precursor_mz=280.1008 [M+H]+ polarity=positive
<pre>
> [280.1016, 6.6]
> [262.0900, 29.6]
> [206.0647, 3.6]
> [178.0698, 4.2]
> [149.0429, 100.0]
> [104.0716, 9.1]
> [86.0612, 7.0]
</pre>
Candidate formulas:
C14H17NO3S (+2.2 ppm), C12H14FN5S (-6.7 ppm), C7H17F3N3O3P (-8.7 ppm); 24 CHNOPSFCl formulas within 10 ppm
Provide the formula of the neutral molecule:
C14H17NO3S
Which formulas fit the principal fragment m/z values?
262.0900 C14H16NO2S+; 149.0429 C9H9S+; 104.0716 C4H10NO2+
Putative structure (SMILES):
CC(CNC(=O)C1SCCc2ccccc21)C(=O)O
MS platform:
Bruker timsTOF Pro 2
Energy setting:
20 eV
CCS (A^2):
158.9
